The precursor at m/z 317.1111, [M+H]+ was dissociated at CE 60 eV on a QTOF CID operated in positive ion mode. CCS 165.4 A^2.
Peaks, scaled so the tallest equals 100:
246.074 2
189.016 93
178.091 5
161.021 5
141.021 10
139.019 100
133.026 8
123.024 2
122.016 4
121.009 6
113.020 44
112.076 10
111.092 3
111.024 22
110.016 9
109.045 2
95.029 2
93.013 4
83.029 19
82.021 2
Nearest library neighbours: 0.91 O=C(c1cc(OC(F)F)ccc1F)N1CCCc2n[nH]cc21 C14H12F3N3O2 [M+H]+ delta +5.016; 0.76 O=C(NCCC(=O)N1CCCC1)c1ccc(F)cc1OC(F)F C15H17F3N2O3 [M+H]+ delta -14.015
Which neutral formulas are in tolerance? C14H15F3N2O3 (+1.1 ppm), C20H16N2S (+1.3 ppm), C8H18ClFN6O4 (-7.5 ppm); 60 CHNOPSFCl formulas within 10 ppm
Determine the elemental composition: C14H15F3N2O3
What's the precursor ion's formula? C14H16F3N2O3+
Structure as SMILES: CN1CCN(C(=O)c2cc(OC(F)F)ccc2F)CCC1=O
Identity: 1-[5-(difluoromethoxy)-2-fluorobenzoyl]-4-methyl-1,4-diazepan-5-one
